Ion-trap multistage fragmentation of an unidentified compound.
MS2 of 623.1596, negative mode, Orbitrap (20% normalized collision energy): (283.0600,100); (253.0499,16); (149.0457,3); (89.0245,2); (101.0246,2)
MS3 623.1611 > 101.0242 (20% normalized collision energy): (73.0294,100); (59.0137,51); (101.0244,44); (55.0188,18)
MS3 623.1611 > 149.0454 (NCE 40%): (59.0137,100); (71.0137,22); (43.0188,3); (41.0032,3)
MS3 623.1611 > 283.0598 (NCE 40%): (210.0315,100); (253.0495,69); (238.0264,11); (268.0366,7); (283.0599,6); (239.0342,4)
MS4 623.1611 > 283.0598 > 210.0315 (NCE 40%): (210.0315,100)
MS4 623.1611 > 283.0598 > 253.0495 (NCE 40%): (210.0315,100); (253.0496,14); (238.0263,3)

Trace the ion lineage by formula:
C28H31O16- -(C24H26O13)-> C4H5O3-
C28H31O16- -(C23H22O11)-> C5H9O5-
C28H31O16- -(C12H20O11)-> C16H11O5- -(CH2O)-> C15H9O4-
PRECURSOR_TYPE: [M+HCOO]-
Top-ranked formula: C27H30O14
In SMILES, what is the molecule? C1(O)C(OCC2OC(Oc3cc4c(c(OC)c3CO)C(=O)c3ccccc3C4=O)C(O)C(O)C2O)OCC(O)C1O
Compound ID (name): damnacanthol-3-O-beta-primeveroside
Family-level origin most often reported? Rubiaceae
